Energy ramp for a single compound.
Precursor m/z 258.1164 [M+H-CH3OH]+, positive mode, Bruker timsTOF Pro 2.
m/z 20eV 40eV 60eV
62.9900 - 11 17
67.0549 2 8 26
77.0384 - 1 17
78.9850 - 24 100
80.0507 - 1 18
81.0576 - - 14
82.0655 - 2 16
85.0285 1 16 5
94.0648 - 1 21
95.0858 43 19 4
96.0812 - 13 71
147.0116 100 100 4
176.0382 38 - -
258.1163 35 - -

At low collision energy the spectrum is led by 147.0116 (C5H7O3S+); at high energy, 78.9850 (CH3O2S+) takes over.
- Major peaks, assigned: 176.0382 C6H10NO3S+, 147.0116 C5H7O3S+, 96.0812 C6H10N+, 95.0858 C7H11+, 94.0648 C6H8N+, 82.0655 C5H8N+, 81.0576 C5H7N+, 80.0507 C5H6N+
- Elemental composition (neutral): C13H23NO4S
- Name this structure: 1-(1-methanesulfonylcyclopropanecarbonyl)-4-methoxy-3,3-dimethylpiperidine
- Give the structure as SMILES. COC1CCN(C(=O)C2(S(C)(=O)=O)CC2)CC1(C)C
